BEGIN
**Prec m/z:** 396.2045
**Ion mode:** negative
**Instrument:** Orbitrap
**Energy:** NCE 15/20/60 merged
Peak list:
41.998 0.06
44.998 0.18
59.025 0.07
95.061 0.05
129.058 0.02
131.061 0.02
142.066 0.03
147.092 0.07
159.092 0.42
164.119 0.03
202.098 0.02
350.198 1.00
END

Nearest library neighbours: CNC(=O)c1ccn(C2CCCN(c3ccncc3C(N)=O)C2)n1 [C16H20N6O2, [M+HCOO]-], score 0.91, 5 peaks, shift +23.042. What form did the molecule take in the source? [M+HCOO]-. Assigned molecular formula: C20H25N5O. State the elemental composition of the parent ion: C21H26N5O3-. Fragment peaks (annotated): 350.198 C20H24N5O-; 159.092 C10H11N2-; 59.025 CH3N2O-. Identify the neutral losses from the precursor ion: CH2O2 (formic acid from the adduct) to 350.198. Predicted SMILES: Cc1n[nH]c(C)c1C1CCCN1C(=O)NCCc1c[nH]c2ccccc12. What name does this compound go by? 2-(3,5-dimethyl-1H-pyrazol-4-yl)-N-[2-(1H-indol-3-yl)ethyl]pyrrolidine-1-carboxamide.
